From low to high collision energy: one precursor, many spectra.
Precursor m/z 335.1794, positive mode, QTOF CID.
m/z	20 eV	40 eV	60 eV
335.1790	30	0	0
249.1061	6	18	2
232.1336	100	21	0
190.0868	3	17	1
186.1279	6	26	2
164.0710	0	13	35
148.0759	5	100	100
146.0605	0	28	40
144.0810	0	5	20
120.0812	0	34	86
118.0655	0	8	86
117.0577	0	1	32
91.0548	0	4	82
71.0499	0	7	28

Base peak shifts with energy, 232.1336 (C14H18NO2+) first, then 148.0759 (C9H10NO+) at the top of the ramp.
Q: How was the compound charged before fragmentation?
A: [M+H]+
Q: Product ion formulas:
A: 249.1061 C13H17N2OS+, 232.1336 C14H18NO2+, 190.0868 C11H12NO2+, 186.1279 C13H16N+, 148.0759 C9H10NO+, 146.0605 C9H8NO+, 144.0810 C10H10N+, 120.0812 C8H10N+
Q: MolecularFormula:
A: C18H26N2O2S
Q: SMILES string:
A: Cc1ccc(C(=O)N2CCSCC2)cc1NCCC1CCCO1
